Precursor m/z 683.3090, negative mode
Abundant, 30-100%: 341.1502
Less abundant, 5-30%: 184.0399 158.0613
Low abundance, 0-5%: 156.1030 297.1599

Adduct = [2M-H]-
Formula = C19H22N2O4
Precursor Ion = C38H43N4O8-
Fragments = 341.1502 C19H21N2O4-, 184.0399 C11H6NO2-, 158.0613 C10H8NO-
Smiles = O=C(O)CC1CCCN(C(=O)Cn2ccc(=O)c3ccccc32)CC1
Instrument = Bruker timsTOF Pro 2
Collision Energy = stepped 20/40/60 eV
Ccs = 251.2
